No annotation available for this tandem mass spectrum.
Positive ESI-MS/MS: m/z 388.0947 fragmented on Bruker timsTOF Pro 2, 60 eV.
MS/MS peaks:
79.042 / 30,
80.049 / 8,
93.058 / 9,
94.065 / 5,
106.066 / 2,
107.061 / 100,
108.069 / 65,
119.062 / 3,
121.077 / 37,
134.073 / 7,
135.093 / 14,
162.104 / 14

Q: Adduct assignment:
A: [M+H]+
Q: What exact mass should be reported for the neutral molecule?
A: 387.0864
Q: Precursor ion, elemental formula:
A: C16H17F3N3O3S+
Q: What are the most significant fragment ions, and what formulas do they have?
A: 80.049 C5H6N+, 79.042 C5H5N+
Q: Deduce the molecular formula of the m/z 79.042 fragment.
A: C5H5N+
Q: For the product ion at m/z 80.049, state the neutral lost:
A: C11H11F3N2O3S
Q: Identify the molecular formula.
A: C16H16F3N3O3S
Q: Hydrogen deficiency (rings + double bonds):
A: 9
Q: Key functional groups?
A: aniline nitrogen, sulfonamide, benzene ring, pyridine, piperazine, trifluoromethyl
Q: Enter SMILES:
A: O=S(=O)(c1ccc(OC(F)(F)F)cc1)N1CCN(c2ccncc2)CC1
